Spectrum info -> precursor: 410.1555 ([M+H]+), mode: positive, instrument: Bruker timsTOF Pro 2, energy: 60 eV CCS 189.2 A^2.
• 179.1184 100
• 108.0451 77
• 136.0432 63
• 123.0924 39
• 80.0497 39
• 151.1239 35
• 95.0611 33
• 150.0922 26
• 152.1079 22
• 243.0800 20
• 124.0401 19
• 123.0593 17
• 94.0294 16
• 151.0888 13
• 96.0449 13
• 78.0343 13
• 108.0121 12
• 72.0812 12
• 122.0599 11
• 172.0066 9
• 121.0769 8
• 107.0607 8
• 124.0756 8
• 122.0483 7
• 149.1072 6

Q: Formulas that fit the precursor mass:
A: C21H28ClNO3S (+0.9 ppm), C19H24FN3O4S (+2.6 ppm), C16H25F6NO2S (-6.8 ppm), C18H27F3NO2PS (+7.3 ppm), C15H27N3O8S (-9.0 ppm); 145 CHNOPSFCl formulas within 10 ppm
Q: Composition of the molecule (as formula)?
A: C19H24FN3O4S
Q: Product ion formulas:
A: 243.0800 C10H15N2O3S+; 172.0066 C6H6NO3S+; 136.0432 C4H10NO2S+; 108.0121 C2H6NO2S+; 96.0449 C5H6NO+; 80.0497 C5H6N+; 78.0343 C5H4N+; 72.0812 C4H10N+
Q: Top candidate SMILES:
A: CCN(CC)S(=O)(=O)c1ccc(=O)n(CC(=O)NCCc2ccc(F)cc2)c1
